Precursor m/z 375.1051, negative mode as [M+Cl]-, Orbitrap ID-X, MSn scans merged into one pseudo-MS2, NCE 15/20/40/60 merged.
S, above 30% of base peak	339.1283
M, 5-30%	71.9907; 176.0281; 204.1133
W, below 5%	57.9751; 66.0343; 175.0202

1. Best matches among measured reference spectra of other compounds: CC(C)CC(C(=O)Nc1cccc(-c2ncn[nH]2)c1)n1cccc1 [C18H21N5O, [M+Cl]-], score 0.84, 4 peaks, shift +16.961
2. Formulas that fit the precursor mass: C18H20N4OS (-0.2 ppm), C7H20ClF3N8O2 (+2.1 ppm), C13H20F4N4S (+3.6 ppm), C17H24O5S (+3.7 ppm), C20H21ClN2O (+4.3 ppm); 29 CHNOPSFCl formulas within 5 ppm
3. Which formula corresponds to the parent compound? C18H20N4OS
4. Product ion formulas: 339.1283 C18H19N4OS-, 176.0281 C8H6N3S-, 66.0343 C4H4N-
5. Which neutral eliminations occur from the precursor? ClH (hydrogen chloride) to 339.1283
6. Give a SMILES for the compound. CC(C)CC(C(=O)Nc1nc(-c2cccnc2)cs1)n1cccc1
